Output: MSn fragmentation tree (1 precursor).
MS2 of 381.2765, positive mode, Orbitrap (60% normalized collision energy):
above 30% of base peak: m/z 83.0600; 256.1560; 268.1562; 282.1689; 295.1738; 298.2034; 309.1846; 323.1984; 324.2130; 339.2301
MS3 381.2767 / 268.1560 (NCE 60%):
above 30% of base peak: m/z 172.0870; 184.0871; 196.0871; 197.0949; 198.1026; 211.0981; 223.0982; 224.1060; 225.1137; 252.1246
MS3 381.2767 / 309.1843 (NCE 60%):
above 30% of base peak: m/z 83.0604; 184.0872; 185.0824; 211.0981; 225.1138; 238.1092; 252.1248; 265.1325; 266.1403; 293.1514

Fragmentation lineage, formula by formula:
C22H33N6+, minus C7H15N gives C15H18N5+
C22H33N6+, minus C5H12 gives C17H21N6+
1. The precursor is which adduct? [M+H]+
2. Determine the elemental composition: C22H32N6
3. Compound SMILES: CCCN(CCC)c1cc(C)nc2c(-c3cnc(N(C)C)cc3C)c(C)nn12
